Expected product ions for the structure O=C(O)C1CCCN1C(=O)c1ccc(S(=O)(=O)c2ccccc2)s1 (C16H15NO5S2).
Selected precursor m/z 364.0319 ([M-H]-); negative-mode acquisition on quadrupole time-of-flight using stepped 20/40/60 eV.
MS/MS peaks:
77.0390 6.3 [C6H5-]
79.9723 2.2 [C4S-]
80.9799 2.6 [C4HS-]
93.0341 2.3
107.9671 2.7 [C5OS-]
141.0014 63.8 [C6H5O2S-]
150.0015 3.9 [C7H4NOS-]
178.0328 100.0 [C9H8NOS-]
222.9883 6.6 [C10H7O2S2-]
320.0409 4.5 [C15H14NO3S2-]
364.0326 9.9 [C16H14NO5S2-]
